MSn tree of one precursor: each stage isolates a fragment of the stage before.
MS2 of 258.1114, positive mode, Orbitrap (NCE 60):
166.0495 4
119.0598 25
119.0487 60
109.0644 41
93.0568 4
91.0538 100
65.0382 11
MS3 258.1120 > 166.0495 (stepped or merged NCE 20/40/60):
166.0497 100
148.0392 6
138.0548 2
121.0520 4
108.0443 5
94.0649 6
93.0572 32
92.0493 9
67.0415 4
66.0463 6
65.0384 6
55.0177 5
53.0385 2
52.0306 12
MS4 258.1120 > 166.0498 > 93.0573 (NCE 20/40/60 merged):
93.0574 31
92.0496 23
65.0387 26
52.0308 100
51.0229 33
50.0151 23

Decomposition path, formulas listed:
C15H16NO3+ -(C7H8)-> C8H8NO3+ -(C2HO3)-> C6H7N+
ADDUCT: [M+H]+
FORMULA: C15H15NO3
CLASS: Carbonyl compounds
SMILES: Cc1ccc(C(=O)c2ccc(CC(=O)O)n2C)cc1
NAME: tolmetin
